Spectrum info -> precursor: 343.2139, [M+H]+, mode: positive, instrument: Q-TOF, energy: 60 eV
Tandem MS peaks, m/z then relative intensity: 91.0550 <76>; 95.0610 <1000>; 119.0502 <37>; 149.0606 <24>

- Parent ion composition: C19H27N4O2+
- Peaks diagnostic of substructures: 91.0550 = benzyl/tropylium
- Neutral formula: C19H26N4O2
- Functional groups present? amide, methoxy, tertiary amine, benzene ring, pyrazole
- Please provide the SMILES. COCc1ccccc1C(=O)N1CCCN(Cc2cnn(C)c2)CC1
- Which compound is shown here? 1-[2-(methoxymethyl)benzoyl]-4-[(1-methyl-1H-pyrazol-4-yl)methyl]-1,4-diazepane
